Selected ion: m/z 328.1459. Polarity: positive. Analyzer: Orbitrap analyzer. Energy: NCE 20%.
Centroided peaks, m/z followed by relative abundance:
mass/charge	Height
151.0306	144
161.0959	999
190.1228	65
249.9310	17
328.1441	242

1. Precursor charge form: [M+H-H2O]+
2. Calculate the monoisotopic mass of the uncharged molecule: 345.1496
3. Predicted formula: C20H24ClNO2
4. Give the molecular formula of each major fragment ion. 190.1228 C12H16NO+, 161.0959 C11H13O+, 151.0306 C9H8Cl+
5. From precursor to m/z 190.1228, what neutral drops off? C8H7Cl
6. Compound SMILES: CC(C)(C)c1ccc(C(=O)NCCC(O)c2cccc(Cl)c2)cc1
